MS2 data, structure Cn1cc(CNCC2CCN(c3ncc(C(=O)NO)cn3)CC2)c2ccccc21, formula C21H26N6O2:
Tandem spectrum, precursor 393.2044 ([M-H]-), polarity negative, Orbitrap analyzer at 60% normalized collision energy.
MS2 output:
41.998 Th, 11; 57.993 Th, 100; 108.044 Th, 4; 121.052 Th, 4; 130.066 Th, 2; 134.059 Th, 4.
